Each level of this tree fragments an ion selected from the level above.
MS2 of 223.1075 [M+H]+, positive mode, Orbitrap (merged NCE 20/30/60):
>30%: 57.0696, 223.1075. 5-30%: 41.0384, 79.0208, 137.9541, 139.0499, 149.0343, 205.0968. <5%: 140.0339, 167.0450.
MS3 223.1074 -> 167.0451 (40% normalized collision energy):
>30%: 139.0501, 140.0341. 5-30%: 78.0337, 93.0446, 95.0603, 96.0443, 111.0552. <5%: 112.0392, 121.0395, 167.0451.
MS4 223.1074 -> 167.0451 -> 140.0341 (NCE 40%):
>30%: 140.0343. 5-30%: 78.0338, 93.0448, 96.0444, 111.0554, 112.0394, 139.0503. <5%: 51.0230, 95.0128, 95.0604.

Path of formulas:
C11H15N2O3+ -(C4H8)-> C7H7N2O3+ -(CHN)-> C6H6NO3+
FORMULA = C11H14N2O3
SMILES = CC(C)(C)C(=O)Nc1ccc(C(=O)O)cn1
